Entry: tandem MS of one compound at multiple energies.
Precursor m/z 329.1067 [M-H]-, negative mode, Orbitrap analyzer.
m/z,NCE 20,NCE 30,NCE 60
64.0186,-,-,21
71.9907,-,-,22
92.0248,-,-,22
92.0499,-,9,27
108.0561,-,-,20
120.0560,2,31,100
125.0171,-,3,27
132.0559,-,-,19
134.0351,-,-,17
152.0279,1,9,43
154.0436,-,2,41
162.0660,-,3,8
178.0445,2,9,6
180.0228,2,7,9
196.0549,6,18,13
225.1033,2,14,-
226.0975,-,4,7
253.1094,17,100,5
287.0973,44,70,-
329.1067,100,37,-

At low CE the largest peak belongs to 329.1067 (C16H17N4O2S-); by high CE, 120.0560 (C6H6N3-) is largest.
{"fragments": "287.0973 C14H15N4OS-; 253.1094 C14H13N4O-; 225.1033 C14H13N2O-; 196.0549 C8H10N3OS-; 154.0436 C6H8N3S-; 152.0279 C6H6N3S-; 134.0351 C6H4N3O-; 132.0559 C7H6N3-", "formula": "C16H18N4O2S", "smiles": "CC(=O)Nc1c2c(nn1CC(=O)NCc1ccccc1)CSC2"}
